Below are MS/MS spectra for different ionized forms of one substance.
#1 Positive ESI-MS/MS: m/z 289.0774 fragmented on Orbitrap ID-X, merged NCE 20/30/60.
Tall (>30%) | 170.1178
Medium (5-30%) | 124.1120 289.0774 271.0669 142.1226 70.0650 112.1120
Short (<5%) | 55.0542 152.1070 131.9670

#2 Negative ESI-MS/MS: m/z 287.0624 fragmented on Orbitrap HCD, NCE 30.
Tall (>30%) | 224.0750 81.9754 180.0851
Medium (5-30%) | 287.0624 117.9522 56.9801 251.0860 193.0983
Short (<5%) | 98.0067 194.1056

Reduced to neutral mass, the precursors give 288.0701 from 289.0774 as [M+H]+, 288.0697 from 287.0624 as [M-H]-.
What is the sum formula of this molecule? C12H17ClN2O2S. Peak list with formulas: from the [M-H]- precursor, 251.0860 C12H15N2O2S-, 224.0750 C11H14NO2S-, 117.9522 C3HClNS-, 98.0067 C4H4NS-, 81.9754 C3NS-. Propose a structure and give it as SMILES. CCC1(C(=O)O)CCN(Cc2ncc(Cl)s2)CC1.
